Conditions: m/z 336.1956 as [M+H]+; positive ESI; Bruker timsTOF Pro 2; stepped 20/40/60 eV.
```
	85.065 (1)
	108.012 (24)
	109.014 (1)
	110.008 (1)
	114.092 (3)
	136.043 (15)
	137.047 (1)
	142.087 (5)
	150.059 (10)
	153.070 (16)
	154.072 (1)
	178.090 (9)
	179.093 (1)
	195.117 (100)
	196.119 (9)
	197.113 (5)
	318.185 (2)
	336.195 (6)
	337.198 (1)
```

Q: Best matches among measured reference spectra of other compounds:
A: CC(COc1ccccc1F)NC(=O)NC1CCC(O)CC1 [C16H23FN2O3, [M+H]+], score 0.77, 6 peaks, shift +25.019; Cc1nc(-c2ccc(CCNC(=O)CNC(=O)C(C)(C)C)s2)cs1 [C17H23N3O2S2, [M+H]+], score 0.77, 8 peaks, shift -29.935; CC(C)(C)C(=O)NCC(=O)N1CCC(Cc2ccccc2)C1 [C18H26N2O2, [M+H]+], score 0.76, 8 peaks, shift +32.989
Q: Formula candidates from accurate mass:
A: C14H29N3O4S (+1.3 ppm), C9H24F3N7O3 (-2.8 ppm), C16H27F2NO4 (-7.4 ppm); 26 CHNOPSFCl formulas within 10 ppm
Q: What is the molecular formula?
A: C14H29N3O4S
Q: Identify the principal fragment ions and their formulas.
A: 195.117 C7H19N2O2S+; 178.090 C7H16NO2S+; 150.059 C5H12NO2S+; 136.043 C4H10NO2S+; 108.012 C2H6NO2S+
Q: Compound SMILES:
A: CC(C)N(CCCNC(=O)CNC(=O)C(C)(C)C)S(C)(=O)=O
Q: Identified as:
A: 2,2-dimethyl-N-[({3-[N-(propan-2-yl)methanesulfonamido]propyl}carbamoyl)methyl]propanamide
